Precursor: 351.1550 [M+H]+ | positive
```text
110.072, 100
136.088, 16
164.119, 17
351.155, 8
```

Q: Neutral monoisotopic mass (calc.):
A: 350.1467
Q: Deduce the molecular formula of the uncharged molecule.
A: C16H17F3N6
Q: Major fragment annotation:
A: 164.119 C9H14N3+, 136.088 C7H10N3+, 110.072 C5H8N3+
Q: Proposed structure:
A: Cn1ccnc1N1CCC(Nc2nc(C(F)(F)F)ccc2C#N)CC1
Q: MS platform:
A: Bruker timsTOF Pro 2
Q: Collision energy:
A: 40 eV
Q: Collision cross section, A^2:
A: 176.4
